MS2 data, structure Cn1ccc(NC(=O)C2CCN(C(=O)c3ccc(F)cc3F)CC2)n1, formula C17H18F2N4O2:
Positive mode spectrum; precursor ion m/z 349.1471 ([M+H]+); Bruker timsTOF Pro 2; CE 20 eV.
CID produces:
mass/charge	Relative	ion
349.148	100	C17H19F2N4O2+
331.135	8	C17H17F2N4O+
252.083	78	C13H12F2NO2+
224.089	81	C12H12F2NO+
190.062	7	C9H8N3O2+
141.015	26	C7H3F2O+
98.072	73	C4H8N3+
CCS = 174.8
